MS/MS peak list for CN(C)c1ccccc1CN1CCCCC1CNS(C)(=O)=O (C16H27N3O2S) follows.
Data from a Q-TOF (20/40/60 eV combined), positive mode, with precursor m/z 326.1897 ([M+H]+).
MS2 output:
         m/z    Rel. Int.
-------------------------
     134.097          100
     118.066           14
      91.055            7
     119.073            7
Ion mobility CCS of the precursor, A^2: 169.9
